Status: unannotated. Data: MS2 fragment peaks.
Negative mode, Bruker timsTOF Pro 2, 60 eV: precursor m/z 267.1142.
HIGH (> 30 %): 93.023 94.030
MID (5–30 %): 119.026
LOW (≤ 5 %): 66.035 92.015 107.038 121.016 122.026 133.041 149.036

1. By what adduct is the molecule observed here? [M-H]-
2. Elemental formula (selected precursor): C16H15N2O2-
3. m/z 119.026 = C6H3N2O-
4. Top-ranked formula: C16H16N2O2
5. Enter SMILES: O=C(c1ccc(O)cn1)N1CCC(c2ccccc2)C1
